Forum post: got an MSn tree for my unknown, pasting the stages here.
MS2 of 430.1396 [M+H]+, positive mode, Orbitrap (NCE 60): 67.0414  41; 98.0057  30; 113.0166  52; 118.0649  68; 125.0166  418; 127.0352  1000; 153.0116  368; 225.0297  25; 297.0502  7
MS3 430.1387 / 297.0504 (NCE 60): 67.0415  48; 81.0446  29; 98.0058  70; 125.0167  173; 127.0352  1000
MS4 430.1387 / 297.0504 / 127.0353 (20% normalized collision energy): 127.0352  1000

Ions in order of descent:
C22H22F2N3O2S+, minus C9H11N gives C13H11F2N2O2S+, minus C6H6N2O2S gives C7H5F2+
- Molecular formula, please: C22H21F2N3O2S
- Proposed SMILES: n1cc(CO)n(Cc2c(F)cccc2F)c1SCC(=O)N1CCCc2ccccc21
